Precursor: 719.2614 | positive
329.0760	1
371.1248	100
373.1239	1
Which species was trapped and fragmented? [2M+Na]+
Formula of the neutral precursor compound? C17H21ClN4O2
Instrument: Bruker timsTOF Pro 2
Energy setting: 20/40/60 eV combined
Collision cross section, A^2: 262.1
